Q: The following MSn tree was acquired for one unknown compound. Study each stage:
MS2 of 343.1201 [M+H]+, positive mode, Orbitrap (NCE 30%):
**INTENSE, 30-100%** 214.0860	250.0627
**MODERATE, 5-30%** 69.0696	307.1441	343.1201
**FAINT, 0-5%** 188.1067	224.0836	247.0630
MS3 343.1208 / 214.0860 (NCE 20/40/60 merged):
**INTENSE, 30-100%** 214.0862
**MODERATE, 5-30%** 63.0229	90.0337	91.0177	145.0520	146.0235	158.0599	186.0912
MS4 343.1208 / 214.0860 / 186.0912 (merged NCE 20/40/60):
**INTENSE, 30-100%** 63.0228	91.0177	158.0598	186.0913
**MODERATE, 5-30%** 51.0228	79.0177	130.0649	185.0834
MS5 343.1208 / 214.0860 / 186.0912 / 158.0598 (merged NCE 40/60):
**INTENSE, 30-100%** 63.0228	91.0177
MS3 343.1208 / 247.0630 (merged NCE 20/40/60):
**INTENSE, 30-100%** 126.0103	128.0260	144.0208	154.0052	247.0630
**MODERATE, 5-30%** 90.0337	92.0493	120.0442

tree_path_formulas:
C19H20ClN2O2+, minus C6H8ClN gives C13H12NO2+, minus CO gives C12H12NO+, minus C2H4 gives C10H8NO+
C19H20ClN2O2+, minus C6H8O gives C13H12ClN2O+
Q: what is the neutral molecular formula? C19H19ClN2O2. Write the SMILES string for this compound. O=C(Nc1ccccc1)c1ccc(Cl)c(NC(=O)C2CCCC2)c1.
